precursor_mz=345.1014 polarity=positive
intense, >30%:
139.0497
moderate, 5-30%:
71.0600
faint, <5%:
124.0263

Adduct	[M+H]+
Formula	C16H16N4O3S
Precursor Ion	C16H17N4O3S+
Fragments	139.0497 C6H7N2O2+, 71.0600 C3H7N2+
Smiles	COc1cccc(-c2csc(NC(=O)c3cn(C)nc3OC)n2)c1
Instrument	Orbitrap ID-X
Collision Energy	NCE 60%
